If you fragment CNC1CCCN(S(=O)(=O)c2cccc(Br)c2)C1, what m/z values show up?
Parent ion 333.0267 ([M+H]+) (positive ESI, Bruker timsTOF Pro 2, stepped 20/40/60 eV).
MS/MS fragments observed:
mz,intensity
75.0232,22
76.0312,20
154.9499,999
172.9607,23
182.9564,65
218.9116,295
247.9381,200
301.9847,712
333.0265,625
Ion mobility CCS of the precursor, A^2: 167.1
